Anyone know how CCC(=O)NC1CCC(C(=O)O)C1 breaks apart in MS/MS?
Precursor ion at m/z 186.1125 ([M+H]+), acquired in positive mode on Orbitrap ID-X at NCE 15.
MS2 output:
112.0756|999 C6H10NO+;130.0862|99 C6H12NO2+;168.1021|59 C9H14NO2+;186.1127|118 C9H16NO3+
